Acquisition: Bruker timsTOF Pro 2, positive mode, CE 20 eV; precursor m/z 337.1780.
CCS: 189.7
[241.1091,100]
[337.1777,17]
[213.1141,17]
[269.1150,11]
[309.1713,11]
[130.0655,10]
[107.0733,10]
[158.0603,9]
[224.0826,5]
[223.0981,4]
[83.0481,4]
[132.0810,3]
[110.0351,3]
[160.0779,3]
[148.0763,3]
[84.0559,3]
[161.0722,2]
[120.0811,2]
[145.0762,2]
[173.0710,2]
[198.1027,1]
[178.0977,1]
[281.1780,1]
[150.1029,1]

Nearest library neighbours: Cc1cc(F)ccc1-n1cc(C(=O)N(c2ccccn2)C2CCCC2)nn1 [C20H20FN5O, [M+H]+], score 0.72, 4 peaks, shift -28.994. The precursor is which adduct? [M+H]+. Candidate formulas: C15H29FN2OS2 (+0.6 ppm), C18H20N6O (+2.6 ppm), C17H25ClN4O (-2.9 ppm), C14H25FN2O6 (+3.1 ppm), C15H26F2N2O2S (+7.2 ppm); 39 CHNOPSFCl formulas within 10 ppm. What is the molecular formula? C18H20N6O. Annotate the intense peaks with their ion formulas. 269.1150 C13H13N6O+; 110.0351 C4H4N3O+; 107.0733 C7H9N+. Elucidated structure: Cc1cccc(-n2cc(C(=O)Nc3ccnn3C3CCCC3)nn2)c1.
